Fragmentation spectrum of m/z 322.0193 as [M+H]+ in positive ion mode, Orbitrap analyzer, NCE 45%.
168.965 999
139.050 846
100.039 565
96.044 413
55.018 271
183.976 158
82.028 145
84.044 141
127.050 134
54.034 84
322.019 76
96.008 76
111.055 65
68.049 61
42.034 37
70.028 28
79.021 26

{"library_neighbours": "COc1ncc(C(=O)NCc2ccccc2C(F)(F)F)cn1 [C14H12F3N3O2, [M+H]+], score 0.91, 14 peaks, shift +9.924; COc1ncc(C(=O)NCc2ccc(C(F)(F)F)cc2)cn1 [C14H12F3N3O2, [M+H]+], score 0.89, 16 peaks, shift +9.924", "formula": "C13H12BrN3O2", "fragments": "183.976 C7H7BrN+; 168.965 C7H6Br+; 139.050 C6H7N2O2+; 111.055 C5H7N2O+; 42.034 C2H4N+", "name": "N-[(3-BROMOPHENYL)METHYL]-2-METHOXYPYRIMIDINE-5-CARBOXAMIDE", "smiles": "COc1ncc(C(=O)NCc2cccc(Br)c2)cn1"}
